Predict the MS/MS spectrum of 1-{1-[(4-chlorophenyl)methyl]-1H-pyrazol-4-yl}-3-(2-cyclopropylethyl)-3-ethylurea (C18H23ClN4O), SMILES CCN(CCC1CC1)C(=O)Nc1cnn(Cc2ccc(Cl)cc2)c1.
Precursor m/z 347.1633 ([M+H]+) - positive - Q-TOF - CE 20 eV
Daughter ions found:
(347.1635, 91),
(291.1012, 4),
(279.1002, 5),
(234.0432, 33),
(140.1074, 23),
(125.0157, 100),
(114.1281, 21)
